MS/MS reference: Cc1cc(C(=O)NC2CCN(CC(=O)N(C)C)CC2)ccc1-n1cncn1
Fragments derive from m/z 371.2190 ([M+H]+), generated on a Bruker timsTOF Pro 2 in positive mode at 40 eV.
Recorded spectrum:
96.081 4 C6H10N+
159.056 4
186.067 100 C10H8N3O+
255.125 65 C14H15N4O+
269.141 3 C15H17N4O+
298.167 10 C16H20N5O+
